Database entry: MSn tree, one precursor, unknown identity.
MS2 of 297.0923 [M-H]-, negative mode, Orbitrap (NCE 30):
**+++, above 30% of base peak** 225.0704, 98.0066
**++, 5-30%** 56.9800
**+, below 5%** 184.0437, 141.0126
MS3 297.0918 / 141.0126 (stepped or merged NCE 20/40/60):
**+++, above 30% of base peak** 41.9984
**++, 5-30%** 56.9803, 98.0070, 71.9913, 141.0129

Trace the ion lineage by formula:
C13H17N2O4S-, minus C8H12O3 gives C5H5N2OS-
formula: C13H18N2O4S
smiles: Cc1nscc1C(=O)N(CCC(=O)O)CC1CCCO1
